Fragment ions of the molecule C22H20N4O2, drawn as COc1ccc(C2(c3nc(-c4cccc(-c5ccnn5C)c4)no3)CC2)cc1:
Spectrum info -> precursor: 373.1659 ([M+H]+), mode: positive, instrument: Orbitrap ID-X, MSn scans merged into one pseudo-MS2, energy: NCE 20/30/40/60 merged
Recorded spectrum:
147.0800 100 C10H11O+
91.0540 44 C7H7+
373.1656 44 C22H21N4O2+
115.0541 16 C9H7+
78.0463 11 C6H6+
103.0541 10 C8H7+
65.0385 8 C5H5+
107.0489 8 C7H7O+
117.0697 8 C9H9+
132.0568 8 C9H8O+
184.0869 7
131.0490 7 C9H7O+
104.0619 7 C8H8+
119.0853 5 C9H11+
77.0384 3 C6H5+
116.0619 3 C9H8+
